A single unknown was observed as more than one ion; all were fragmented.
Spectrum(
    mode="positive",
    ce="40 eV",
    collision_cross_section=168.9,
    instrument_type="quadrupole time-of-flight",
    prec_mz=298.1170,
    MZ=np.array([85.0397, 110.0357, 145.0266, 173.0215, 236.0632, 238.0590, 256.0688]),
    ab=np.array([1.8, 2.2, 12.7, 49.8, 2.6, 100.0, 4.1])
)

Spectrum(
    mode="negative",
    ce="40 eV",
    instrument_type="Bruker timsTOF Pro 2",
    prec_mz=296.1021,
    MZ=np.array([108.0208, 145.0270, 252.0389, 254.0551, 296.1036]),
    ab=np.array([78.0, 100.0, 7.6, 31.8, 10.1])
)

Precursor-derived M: 297.1097 from 298.1170 as [M+H]+; 297.1094 from 296.1021 as [M-H]-.
Suggest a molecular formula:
C14H14F3N3O
Interpreted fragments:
from the [M+H]+ precursor, 256.0688 C11H9F3N3O+; 238.0590 C11H7F3N3+; 173.0215 C8H4F3O+; 145.0266 C7H4F3+
Write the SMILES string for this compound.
CC(C)n1nccc1NC(=O)c1cccc(C(F)(F)F)c1
